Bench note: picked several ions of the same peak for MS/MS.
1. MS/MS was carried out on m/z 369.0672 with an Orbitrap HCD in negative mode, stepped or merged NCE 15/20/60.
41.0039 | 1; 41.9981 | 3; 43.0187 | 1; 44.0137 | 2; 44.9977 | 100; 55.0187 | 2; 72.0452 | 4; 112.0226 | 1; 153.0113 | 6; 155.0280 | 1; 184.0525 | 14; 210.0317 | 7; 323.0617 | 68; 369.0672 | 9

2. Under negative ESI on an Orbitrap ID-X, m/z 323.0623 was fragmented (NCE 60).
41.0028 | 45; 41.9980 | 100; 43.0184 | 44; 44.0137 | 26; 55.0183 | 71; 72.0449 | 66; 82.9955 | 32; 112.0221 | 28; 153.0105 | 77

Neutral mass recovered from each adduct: 324.0690 from 369.0672 as [M+HCOO]-; 324.0696 from 323.0623 as [M-H]-.
FORMULA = C15H17ClN2O2S
FRAGMENTS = from the [M-H]- precursor, 72.0449 C3H6NO-, 55.0183 C3H3O-, 43.0184 C2H3O-, 41.9980 CNO-, 41.0028 C2HO-
SMILES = O=C(NCCC(O)c1cccc(Cl)c1)NCc1cccs1
